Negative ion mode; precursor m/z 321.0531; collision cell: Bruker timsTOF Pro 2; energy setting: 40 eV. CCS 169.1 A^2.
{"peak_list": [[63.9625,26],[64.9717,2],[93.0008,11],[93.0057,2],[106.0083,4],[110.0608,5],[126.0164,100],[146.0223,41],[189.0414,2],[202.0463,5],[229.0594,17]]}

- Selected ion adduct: [M-H]-
- Elemental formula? C12H13F3N2O3S
- Report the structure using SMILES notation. FC(F)(F)c1cccc(C(=O)NC2CCS(=O)(=O)C2C)n1
